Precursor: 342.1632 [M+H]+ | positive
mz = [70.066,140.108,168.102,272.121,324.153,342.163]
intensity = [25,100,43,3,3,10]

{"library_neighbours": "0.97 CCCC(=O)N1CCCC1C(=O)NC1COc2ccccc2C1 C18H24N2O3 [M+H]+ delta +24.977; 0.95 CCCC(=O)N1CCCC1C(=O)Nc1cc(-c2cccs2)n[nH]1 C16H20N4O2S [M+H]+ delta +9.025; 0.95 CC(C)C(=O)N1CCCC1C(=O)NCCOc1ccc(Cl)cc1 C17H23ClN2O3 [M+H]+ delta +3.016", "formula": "C16H21F2N3O3", "diagnostic_ions": "70.066 = pyrrolinium (proline/pyrrolidine immonium)", "smiles": "CCCC(=O)N1CCCC1C(=O)Nc1cccc(OCC(F)F)n1", "instrument": "Bruker timsTOF Pro 2", "collision_energy": "20 eV", "ccs": "181.6"}
